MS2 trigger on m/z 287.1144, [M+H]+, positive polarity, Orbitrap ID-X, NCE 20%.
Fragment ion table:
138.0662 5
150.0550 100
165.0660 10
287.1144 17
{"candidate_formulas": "C9H17F3N4OS (-1.4 ppm), C14H14N4O3 (+1.9 ppm), C12H16F2N4S (+2.6 ppm), C13H19ClN2O3 (-4.5 ppm); 16 CHNOPSFCl formulas within 5 ppm", "formula": "C14H14N4O3"}
